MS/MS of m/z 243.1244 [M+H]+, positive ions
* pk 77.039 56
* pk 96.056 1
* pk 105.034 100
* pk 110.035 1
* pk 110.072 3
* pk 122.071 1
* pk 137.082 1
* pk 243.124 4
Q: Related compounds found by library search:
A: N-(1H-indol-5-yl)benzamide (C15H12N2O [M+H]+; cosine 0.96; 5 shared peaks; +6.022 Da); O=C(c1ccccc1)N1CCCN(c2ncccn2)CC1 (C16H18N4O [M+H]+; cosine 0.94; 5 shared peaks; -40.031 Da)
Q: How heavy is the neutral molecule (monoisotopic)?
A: 242.1168
Q: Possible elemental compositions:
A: C13H14N4O (+1.5 ppm), C9H19FO6 (+2.3 ppm), C10H15FN4O2 (-3.2 ppm), C11H19N2O2P (-5.3 ppm), C7H16F2N4O3 (-7.9 ppm); 11 CHNOPSFCl formulas within 10 ppm
Q: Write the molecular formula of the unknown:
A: C13H14N4O
Q: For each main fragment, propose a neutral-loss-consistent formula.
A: 105.034 C7H5O+; 77.039 C6H5+
Q: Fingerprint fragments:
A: 105.034 = benzoyl; 77.039 = phenyl
Q: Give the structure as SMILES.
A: C1CN(C(=O)c2ccccc2)Cc2nc(C)nn21
Q: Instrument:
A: Bruker timsTOF Pro 2
Q: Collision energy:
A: 40 eV
Q: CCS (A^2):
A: 156.6
